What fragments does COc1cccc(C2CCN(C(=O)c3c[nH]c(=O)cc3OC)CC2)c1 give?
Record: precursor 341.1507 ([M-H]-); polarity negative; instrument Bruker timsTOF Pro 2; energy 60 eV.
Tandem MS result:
strong (>30%): 81.022 [C4H3NO-] 109.018 [C5H3NO2-] 122.025 [C6H4NO2-] 150.020 [C7H4NO3-] 190.038 [C9H6N2O3-] 191.048 [C9H7N2O3-] 205.062 [C10H9N2O3-]
medium (5-30%): 66.000 119.050 [C8H7O-] 136.004 [C6H2NO3-] 137.012 [C6H3NO3-] 148.030 [C7H4N2O2-] 176.024 [C8H4N2O3-] 177.030 [C8H5N2O3-]
weak (<5%): 93.023 [C5H3NO-] 145.040 [C8H5N2O-] 147.057 [C8H7N2O-] 174.093 [C11H12NO-] 177.035
Collision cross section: 195.1
